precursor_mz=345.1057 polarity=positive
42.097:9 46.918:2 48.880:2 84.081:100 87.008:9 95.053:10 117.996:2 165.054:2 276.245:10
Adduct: [M+NH4]+
Neutral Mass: 327.0711
Candidate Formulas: C13H17N3O3S2 (+2.3 ppm), C10H13ClF3N5O2 (+2.7 ppm), C16H11ClFN5 (+9.7 ppm); 73 CHNOPSFCl formulas within 10 ppm
Formula: C13H17N3O3S2
Diagnostic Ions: 84.081 = tetrahydropyridinium (piperidine type)
Groups: sulfonamide, piperidine, thiophene
Smiles: Cc1ccsc1-c1noc(C2CCCCN2S(C)(=O)=O)n1
Instrument: Bruker timsTOF Pro 2
Collision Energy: 40 eV
Ccs: 244.0
